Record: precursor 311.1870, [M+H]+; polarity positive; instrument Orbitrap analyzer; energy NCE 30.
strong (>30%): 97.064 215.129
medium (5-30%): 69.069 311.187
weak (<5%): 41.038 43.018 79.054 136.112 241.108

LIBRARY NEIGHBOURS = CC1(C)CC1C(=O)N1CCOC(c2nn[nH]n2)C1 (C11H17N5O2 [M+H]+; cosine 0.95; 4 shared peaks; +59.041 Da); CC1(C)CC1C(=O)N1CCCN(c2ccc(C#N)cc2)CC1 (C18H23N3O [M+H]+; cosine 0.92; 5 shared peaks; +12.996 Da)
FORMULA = C18H22N4O
SMILES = CC1(C)CC1C(=O)N1CC2CN(c3ccc(C#N)cn3)CC2C1
